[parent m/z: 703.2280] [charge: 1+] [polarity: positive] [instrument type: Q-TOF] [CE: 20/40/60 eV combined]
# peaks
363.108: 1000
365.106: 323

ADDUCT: [2M+Na]+
NEUTRAL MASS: 340.1190
FORMULA: C16H21ClN2O4
PRECURSOR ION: C32H42Cl2N4NaO8+
FRAGMENTS: 363.108 C16H21ClN2NaO4+
RDBE: 7
